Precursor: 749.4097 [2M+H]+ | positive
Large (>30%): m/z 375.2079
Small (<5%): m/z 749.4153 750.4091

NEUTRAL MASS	374.2006
FORMULA	C21H27FN2O3
PRECURSOR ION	C42H55F2N4O6+
FRAGMENTS	375.2079 C21H28FN2O3+
INSTRUMENT	Bruker timsTOF Pro 2
COLLISION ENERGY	20 eV
CCS	274.1
